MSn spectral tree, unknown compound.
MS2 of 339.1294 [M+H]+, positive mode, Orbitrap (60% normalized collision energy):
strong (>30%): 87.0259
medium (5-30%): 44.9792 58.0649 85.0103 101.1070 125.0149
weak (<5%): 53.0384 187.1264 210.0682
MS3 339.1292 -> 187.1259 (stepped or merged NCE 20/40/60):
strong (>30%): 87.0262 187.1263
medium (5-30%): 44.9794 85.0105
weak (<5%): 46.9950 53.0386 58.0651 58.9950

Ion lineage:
C17H24ClN2OS+ -(C8H5ClO)-> C9H19N2S+
{"formula": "C17H23ClN2OS", "smiles": "O=C(Cc1ccccc1Cl)N1CCCN(C2CCSC2)CC1"}
